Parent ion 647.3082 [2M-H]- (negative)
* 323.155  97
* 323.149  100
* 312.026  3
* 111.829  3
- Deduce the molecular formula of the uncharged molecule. C18H20N4O2
- double_bond_equivalents: 11
- Instrument: Bruker timsTOF Pro 2
- Collision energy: 40 eV
- Collision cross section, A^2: 242.8
